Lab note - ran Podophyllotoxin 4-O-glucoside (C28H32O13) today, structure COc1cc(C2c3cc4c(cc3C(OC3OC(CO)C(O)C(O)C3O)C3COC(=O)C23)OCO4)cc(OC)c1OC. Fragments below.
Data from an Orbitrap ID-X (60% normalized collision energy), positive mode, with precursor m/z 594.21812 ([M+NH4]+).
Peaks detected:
320.10461 (17)[C20H16O4+]  306.08871 (16)[C19H14O4+]  305.08108 (21)[C19H13O4+]  298.08402 (22)[C17H14O5+]  297.07587 (18)[C17H13O5+]  283.06049 (25)[C16H11O5+]  282.08881 (100)[C17H14O4+]  267.06534 (23)[C16H11O4+]  229.04980 (80)[C13H9O4+]  185.05986 (74)[C12H9O2+]  173.06006 (31)[C11H9O2+]  145.06490 (22)[C10H9O+]  143.04921 (15)[C10H7O+]  117.06989 (17)  115.05426 (15)[C9H7+]  85.02836 (19)[C4H5O2+]
